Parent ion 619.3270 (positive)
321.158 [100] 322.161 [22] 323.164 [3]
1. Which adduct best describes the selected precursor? [2M+Na]+
2. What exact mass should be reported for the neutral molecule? 298.1681
3. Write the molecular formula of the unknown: C18H22N2O2
4. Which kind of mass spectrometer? Bruker timsTOF Pro 2
5. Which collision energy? 40 eV
6. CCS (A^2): 258.8
